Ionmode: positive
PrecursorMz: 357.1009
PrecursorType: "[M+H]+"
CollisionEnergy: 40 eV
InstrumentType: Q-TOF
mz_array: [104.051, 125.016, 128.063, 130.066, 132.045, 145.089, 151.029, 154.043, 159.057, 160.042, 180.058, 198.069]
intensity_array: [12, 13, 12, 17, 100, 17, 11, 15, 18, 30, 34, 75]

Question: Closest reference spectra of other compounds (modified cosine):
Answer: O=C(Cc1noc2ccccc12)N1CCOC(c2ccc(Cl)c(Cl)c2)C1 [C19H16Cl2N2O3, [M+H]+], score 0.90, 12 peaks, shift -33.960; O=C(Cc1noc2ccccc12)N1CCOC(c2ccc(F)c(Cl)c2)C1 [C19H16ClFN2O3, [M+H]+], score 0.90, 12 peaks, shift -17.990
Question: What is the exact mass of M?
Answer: 356.0928
Question: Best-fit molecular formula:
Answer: C19H17ClN2O3
Question: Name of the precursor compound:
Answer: 2-(1,2-benzoxazol-3-yl)-1-[2-(3-chlorophenyl)morpholin-4-yl]ethan-1-one
Question: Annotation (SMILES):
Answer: c1(C2CN(C(=O)Cc3noc4ccccc34)CCO2)cccc(Cl)c1
